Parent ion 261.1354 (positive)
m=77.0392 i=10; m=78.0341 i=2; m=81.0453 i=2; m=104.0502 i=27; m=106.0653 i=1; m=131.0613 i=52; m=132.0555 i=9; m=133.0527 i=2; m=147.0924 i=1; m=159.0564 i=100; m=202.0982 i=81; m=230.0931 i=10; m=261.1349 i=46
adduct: [M+H]+
neutral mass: 260.1273
candidate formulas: C13H16N4O2 (+3.1 ppm), C11H21N2O3P (-3.3 ppm), C10H20ClF3N2 (+5.4 ppm); 12 CHNOPSFCl formulas within 10 ppm
formula: C13H16N4O2
fragments: 202.0982 C11H12N3O+, 159.0564 C9H7N2O+, 131.0613 C8H7N2+
smiles: CNC(=O)C(C)NC(=O)c1ccc2cncn2c1C
instrument: Bruker timsTOF Pro 2
collision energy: stepped 20/40/60 eV
ccs: 166.7
